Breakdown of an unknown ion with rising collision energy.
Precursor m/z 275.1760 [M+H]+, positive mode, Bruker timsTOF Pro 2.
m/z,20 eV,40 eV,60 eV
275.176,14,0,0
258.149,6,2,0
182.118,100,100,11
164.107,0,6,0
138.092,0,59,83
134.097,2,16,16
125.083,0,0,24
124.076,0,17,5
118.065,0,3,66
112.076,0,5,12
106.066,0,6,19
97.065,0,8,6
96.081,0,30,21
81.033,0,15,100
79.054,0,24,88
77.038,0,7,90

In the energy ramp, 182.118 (C10H16NO2+) starts as the base peak and 81.033 (C5H5O+) ends as it.
formula: C16H22N2O2
smiles: CC(CNc1ccccc1)NC(=O)C1CC2CCC1O2
